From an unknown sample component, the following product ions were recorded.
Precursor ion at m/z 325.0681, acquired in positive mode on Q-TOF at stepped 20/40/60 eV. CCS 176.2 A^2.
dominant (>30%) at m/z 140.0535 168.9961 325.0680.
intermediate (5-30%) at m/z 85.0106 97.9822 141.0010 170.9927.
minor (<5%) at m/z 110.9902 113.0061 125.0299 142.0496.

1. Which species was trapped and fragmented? [M+H]+
2. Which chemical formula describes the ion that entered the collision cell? C14H17N2O3S2+
3. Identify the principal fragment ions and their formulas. 168.9961 C7H5O3S+; 141.0010 C6H5O2S+; 140.0535 C7H10NS+; 97.9822 C4H2OS+; 85.0106 C4H5S+
4. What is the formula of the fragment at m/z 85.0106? C4H5S+
5. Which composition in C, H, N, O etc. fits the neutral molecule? C14H16N2O3S2
6. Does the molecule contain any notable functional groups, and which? ester; amide; methoxy; thiophene; thiazole
7. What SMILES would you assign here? CCc1nc(CCNC(=O)c2ccc(C(=O)OC)s2)cs1
